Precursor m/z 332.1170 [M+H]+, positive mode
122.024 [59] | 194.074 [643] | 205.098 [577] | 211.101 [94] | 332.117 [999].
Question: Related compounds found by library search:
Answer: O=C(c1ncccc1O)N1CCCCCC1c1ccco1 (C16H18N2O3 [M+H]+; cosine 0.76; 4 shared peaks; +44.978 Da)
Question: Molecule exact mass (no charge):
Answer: 331.1088
Question: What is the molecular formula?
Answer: C17H18ClN3O2
Question: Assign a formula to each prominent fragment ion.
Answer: 211.101 C11H16ClN2+, 205.098 C11H13N2O2+, 194.074 C11H13ClN+, 122.024 C6H4NO2+
Question: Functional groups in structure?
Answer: amide; aniline nitrogen; benzene ring; pyridine; piperidine; aryl chloride
Question: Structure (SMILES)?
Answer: O=C(NC1CCCN(c2ccccc2Cl)C1)c1ccc(O)nc1
Question: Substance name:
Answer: N-[1-(2-chlorophenyl)piperidin-3-yl]-6-hydroxypyridine-3-carboxamide
Question: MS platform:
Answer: Bruker timsTOF Pro 2
Question: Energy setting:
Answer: 20 eV
Question: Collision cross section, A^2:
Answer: 177.5
